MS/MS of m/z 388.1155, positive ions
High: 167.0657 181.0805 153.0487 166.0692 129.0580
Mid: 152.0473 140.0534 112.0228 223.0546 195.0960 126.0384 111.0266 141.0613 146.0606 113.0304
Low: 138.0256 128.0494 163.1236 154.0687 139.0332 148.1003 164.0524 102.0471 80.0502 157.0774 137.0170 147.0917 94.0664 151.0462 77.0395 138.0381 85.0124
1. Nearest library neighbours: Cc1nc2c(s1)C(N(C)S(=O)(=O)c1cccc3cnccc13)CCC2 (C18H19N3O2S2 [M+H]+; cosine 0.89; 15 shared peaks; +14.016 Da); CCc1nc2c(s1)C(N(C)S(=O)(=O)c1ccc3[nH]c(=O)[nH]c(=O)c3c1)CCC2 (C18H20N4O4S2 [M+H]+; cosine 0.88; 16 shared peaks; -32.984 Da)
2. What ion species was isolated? [M+H]+
3. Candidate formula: C19H21N3O2S2
4. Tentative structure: CCc1nc2c(s1)C(N(C)S(=O)(=O)c1cccc3cnccc13)CCC2
5. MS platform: Bruker timsTOF Pro 2
6. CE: 60 eV
7. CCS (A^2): 191.1
